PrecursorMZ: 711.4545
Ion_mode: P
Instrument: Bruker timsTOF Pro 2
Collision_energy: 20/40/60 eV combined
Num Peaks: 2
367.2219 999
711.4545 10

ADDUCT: [2M+Na]+
FORMULA: C18H28N6O
PRECURSOR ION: C36H56N12NaO2+
RDBE: 8
